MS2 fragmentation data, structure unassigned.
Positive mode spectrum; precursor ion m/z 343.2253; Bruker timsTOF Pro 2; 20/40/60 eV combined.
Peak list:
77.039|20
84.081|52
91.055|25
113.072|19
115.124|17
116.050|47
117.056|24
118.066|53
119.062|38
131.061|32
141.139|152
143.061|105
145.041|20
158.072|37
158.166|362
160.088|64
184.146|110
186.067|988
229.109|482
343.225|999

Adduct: [M+H]+. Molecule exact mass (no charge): 342.2168. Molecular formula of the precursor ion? C18H27N6O+. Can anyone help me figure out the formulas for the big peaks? 229.109 C12H13N4O+; 186.067 C10H8N3O+; 158.166 C8H20N3+. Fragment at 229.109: C12H13N4O+. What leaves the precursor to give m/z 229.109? C6H14N2. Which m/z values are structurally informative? 77.039 = phenyl. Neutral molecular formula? C18H26N6O. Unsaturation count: 9. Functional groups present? tertiary amine, urea, benzene ring, piperazine, pyrazole. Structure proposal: CCN1CCN(CCNC(=O)Nc2ccn(-c3ccccc3)n2)CC1.
